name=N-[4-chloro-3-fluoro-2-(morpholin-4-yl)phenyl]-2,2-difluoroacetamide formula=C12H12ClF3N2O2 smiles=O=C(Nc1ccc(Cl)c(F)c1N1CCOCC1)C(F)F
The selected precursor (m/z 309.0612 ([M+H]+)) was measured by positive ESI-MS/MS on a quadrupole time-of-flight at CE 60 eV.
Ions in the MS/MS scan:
m/z,intensity,label
171.012,100,C7H5ClFN2+
180.997,60,
183.012,32,C8H5ClFN2+
209.028,30,
197.028,25,C9H7ClFN2+
207.013,25,
136.044,20,
